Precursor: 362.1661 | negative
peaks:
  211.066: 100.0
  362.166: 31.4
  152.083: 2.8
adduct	[M-H]-
neutral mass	363.1729
candidate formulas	C17H25N5O2S (+1.3 ppm), C10H25F3N7O2P (-7.1 ppm), C14H21N9O3 (-9.2 ppm); 57 CHNOPSFCl formulas within 10 ppm
formula	C17H25N5O2S
fragments	211.066 C8H11N4OS-
smiles	O=C(Nc1nncs1)C1CCN(C(=O)NCC2CC3CCC2C3)CC1
instrument	Bruker timsTOF Pro 2
collision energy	20 eV
ccs	195.6
